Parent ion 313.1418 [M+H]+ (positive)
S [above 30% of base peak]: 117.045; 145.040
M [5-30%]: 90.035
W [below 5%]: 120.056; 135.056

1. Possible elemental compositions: C12H25O7P (+2.4 ppm), C15H16N6O2 (+3.4 ppm), C10H16F4N6O (+7.5 ppm); 42 CHNOPSFCl formulas within 10 ppm
2. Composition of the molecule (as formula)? C15H16N6O2
3. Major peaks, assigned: 145.040 C8H5N2O+, 117.045 C7H5N2+
4. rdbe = 11
5. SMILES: COC1CC(c2ncn[nH]2)N(C(=O)c2cc3cccn3cn2)C1
6. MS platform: Bruker timsTOF Pro 2
7. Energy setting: 40 eV
8. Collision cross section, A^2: 171.3
